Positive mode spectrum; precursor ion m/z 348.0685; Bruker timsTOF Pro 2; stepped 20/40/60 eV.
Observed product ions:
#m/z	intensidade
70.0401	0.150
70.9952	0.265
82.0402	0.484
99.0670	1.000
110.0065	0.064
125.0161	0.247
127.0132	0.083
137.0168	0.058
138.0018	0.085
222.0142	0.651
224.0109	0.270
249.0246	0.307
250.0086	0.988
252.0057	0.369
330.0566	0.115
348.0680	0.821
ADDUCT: [M+H]+
FRAGMENTS: 250.0086 C12H9ClNOS+; 222.0142 C11H9ClNS+; 99.0670 C3H7N4+
FORMULA: C15H14ClN5OS
RDBE: 11
SMILES: O=C(Cc1csc(Cc2cccc(Cl)c2)n1)NCc1nnc[nH]1
NAME: 2-{2-[(3-chlorophenyl)methyl]-1,3-thiazol-4-yl}-N-[(4H-1,2,4-triazol-3-yl)methyl]acetamide
